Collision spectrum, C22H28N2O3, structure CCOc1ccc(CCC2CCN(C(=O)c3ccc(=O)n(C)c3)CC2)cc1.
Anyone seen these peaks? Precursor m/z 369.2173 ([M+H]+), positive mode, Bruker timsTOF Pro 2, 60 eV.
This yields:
strong (>30%): 138.0554 [C7H8NO2+] 136.0399 [C7H6NO2+]
medium (5-30%): 165.1028 [C9H13N2O+] 110.0599 [C6H8NO+] 109.0520 [C6H7NO+] 108.0450 [C6H6NO+] 107.0494 [C7H7O+] 95.0128
Collision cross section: 190.3
